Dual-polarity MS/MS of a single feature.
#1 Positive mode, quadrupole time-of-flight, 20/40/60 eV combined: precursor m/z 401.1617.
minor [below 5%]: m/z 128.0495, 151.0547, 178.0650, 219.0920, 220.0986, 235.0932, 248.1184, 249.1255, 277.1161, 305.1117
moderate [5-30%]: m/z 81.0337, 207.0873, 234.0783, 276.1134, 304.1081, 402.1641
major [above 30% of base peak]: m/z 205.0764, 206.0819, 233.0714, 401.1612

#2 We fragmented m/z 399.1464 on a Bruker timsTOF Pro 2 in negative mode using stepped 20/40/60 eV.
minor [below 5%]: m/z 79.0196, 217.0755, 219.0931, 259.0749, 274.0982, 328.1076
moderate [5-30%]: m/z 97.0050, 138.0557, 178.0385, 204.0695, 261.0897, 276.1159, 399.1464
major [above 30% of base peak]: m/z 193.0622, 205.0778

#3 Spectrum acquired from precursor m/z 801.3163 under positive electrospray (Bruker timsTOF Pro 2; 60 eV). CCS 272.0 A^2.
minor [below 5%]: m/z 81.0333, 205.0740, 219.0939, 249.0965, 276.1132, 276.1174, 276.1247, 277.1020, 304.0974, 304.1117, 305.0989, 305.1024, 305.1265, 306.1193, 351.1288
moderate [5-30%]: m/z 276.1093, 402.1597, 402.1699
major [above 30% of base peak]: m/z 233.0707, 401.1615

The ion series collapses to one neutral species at 400.1544 from 401.1617 as [M+H]+, 400.1537 from 399.1464 as [M-H]-, 400.1545 from 801.3163 as [2M+H]+.
Provide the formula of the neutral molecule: C23H20N4O3. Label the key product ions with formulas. from the [M-H]- precursor, 276.1159 C17H14N3O-; 205.0778 C14H9N2-; 204.0695 C14H8N2-; 193.0622 C9H9N2O3-; 178.0385 C8H6N2O3-. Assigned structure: N(Cc1ccco1)C(=O)CN(C)C(=O)c1cc(-c2cccnc2)nc2ccccc12.
